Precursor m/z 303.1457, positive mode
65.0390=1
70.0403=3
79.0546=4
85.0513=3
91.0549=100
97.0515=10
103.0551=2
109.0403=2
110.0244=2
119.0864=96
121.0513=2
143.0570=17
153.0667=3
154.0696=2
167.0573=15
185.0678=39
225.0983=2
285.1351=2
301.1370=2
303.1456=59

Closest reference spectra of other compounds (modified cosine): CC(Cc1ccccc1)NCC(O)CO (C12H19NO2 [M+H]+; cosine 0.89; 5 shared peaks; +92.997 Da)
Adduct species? [M+H]+
Proposed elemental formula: C15H18N4O3
Which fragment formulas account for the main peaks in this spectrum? 185.0678 C6H9N4O3+, 167.0573 C6H7N4O2+, 143.0570 C4H7N4O2+, 119.0864 C9H11+, 97.0515 C3H5N4+
Deduced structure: CC(C)(CC(=O)Nc1ncn(CC(=O)O)n1)c1ccccc1
Which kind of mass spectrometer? Bruker timsTOF Pro 2
CE: stepped 20/40/60 eV
CCS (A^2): 172.0
